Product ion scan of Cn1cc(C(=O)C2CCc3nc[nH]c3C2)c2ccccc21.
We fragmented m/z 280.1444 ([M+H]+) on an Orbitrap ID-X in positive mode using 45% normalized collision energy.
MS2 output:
large, 30-100%: 121.0757, 186.0913, 55.0176. medium, 5-30%: 144.0806, 158.0599, 94.0648, 95.0600, 104.0490.
